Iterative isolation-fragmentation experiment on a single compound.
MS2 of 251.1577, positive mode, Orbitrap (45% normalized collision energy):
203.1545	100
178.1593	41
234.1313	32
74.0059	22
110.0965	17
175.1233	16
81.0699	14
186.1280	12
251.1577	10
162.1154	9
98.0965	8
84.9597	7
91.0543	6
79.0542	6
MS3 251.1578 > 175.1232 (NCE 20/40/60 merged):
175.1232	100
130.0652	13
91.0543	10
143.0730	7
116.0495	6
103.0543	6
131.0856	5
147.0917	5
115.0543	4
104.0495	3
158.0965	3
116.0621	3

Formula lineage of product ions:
C14H23N2S+ -(C3H8S)-> C11H15N2+
{"adduct": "[M+H]+", "formula": "C14H22N2S", "smiles": "CSC1=NC2(CCCCC2)C2=C(CCCC2)N1"}
